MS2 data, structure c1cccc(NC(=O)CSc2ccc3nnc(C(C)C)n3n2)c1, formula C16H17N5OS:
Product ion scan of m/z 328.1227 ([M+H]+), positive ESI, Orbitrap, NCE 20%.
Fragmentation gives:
328.1225: 100; 166.0322: 24; 163.0978: 54; 148.0215: 4;
138.0372: 12; 124.0215: 30
